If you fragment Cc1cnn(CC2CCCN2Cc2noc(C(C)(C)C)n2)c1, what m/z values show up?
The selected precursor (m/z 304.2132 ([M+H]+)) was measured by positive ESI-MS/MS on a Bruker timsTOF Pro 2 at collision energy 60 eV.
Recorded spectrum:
68.050/5  69.070/4  77.038/4  79.054/5  80.049/8  81.057/9  82.065/4  84.081/7  94.065/11  95.061/4  96.081/100  123.092/6
Ion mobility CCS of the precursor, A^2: 176.3
